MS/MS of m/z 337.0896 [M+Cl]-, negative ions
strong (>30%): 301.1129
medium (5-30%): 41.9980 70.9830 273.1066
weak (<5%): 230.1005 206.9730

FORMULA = C15H18N4OS
FRAGMENTS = 301.1129 C15H17N4OS-; 41.9980 CNO-
RDBE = 9
SMILES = Cc1ccc(C)c(C2CCCN2C(=O)Nc2cnns2)c1
INSTRUMENT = Orbitrap ID-X
COLLISION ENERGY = NCE 20
